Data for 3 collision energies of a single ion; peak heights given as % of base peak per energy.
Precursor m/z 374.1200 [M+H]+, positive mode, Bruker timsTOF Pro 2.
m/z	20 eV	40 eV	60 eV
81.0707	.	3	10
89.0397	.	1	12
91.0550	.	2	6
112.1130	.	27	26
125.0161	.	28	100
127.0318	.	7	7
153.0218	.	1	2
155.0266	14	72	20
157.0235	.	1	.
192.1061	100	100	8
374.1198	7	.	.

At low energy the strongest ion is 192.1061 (C8H18NO2S+), but at high energy 125.0161 (C7H6Cl+) outgrows it.
Fragments: 192.1061 C8H18NO2S+, 155.0266 C8H8ClO+, 125.0161 C7H6Cl+, 112.1130 C7H14N+, 89.0397 C7H5+, 81.0707 C6H9+
Formula: C17H24ClNO4S
Smiles: C1(N(C)C(=O)Cc2cc(Cl)ccc2OC)CCCCC1S(C)(=O)=O
